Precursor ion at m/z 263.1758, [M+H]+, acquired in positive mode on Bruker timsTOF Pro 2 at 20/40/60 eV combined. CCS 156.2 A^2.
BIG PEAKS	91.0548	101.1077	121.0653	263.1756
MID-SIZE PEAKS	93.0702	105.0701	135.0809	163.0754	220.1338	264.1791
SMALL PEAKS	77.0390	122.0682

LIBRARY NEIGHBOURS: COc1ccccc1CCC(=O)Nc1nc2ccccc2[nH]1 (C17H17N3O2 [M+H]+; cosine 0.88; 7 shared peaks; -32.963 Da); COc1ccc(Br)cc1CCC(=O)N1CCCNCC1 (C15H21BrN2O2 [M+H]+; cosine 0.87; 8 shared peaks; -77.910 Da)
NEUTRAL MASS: 262.1681
CANDIDATE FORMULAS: C15H22N2O2 (+1.5 ppm), C12H23FN2O3 (-2.9 ppm), C10H23ClN6 (+4.8 ppm), C13H27O3P (-4.8 ppm), C14H27ClO2 (-5.5 ppm); 7 CHNOPSFCl formulas within 10 ppm
FORMULA: C15H22N2O2
SMILES: COc1ccccc1CCC(=O)N1CCCNCC1
NAME: 1-(1,4-diazepan-1-yl)-3-(2-methoxyphenyl)propan-1-one
